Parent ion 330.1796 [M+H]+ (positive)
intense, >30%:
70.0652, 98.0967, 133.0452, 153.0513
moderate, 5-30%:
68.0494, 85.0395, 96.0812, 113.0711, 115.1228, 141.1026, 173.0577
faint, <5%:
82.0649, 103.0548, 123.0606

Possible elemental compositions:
C16H22F3N3O (+2.5 ppm), C15H27ClF3NO (-3.0 ppm), C18H23N3O3 (-4.9 ppm); 33 CHNOPSFCl formulas within 10 ppm
Formula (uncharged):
C16H22F3N3O
Main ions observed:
133.0452 C9H6F+, 98.0967 C6H12N+, 70.0652 C4H8N+
Structure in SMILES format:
CCN1CCC(NC(=O)NCc2ccccc2CC(F)(F)F)C1
Which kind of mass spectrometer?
Bruker timsTOF Pro 2
CE:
60 eV
Collision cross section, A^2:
172.2
